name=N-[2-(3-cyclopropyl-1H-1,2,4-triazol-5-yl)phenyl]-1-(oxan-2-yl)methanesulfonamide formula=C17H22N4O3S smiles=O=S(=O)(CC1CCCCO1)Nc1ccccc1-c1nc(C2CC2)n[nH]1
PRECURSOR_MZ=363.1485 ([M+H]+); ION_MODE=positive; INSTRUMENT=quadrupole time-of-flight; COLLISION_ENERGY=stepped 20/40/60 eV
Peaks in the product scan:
high (above 30% of base peak): [363.1493 [C17H23N4O3S+]; 200.1061]
mid (5-30%): [299.1868; 199.0984 [C11H11N4+]; 174.0907; 104.0497]
low (below 5%): [213.1138; 184.0867 [C11H10N3+]; 172.0884 [C10H10N3+]; 171.0921; 119.0603; 118.0528; 83.0606; 82.0528; 81.0701 [C6H9+]; 81.0450]
